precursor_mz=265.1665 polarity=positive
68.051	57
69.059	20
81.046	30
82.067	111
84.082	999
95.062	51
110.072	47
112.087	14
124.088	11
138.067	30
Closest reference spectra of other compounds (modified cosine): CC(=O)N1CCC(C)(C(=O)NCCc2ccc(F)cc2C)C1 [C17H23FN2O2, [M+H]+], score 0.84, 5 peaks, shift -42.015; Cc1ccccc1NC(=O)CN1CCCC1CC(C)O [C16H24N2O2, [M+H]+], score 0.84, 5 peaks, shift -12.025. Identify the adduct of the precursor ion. [M+H]+. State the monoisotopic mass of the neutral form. 264.1586. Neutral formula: C13H20N4O2. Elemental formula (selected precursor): C13H21N4O2+. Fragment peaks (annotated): 110.072 C5H8N3+, 95.062 C5H7N2+, 84.082 C5H10N+, 82.067 C5H8N+, 68.051 C4H6N+. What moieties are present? amide, pyrrolidine, pyrazole. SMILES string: CC(=O)N1CCC(C)(C(=O)Nc2cn(C)nc2C)C1. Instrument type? Bruker timsTOF Pro 2. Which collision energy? 60 eV. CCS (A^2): 162.2.
